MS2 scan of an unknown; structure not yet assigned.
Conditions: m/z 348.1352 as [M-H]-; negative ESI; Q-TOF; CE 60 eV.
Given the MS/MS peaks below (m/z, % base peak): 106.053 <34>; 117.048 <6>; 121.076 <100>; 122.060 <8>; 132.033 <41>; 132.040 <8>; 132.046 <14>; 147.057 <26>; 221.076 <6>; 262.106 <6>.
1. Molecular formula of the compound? C20H19N3O3
2. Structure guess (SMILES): c1coc(C(=O)Nc2cc(C(=O)Nc3ccncc3CC)ccc2C)c1
